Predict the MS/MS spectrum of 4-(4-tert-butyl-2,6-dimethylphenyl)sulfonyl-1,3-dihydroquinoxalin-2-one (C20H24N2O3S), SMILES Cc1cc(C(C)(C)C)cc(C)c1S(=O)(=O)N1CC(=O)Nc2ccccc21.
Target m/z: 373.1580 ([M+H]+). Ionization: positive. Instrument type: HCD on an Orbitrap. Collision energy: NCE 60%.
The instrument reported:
161.1319 10 C12H17+
148.0627 14 C8H8N2O+
147.0550 53 C8H7N2O+
146.1086 6 C11H14+
133.1011 5
119.0600 100 C7H7N2+
57.0696 13 C4H9+
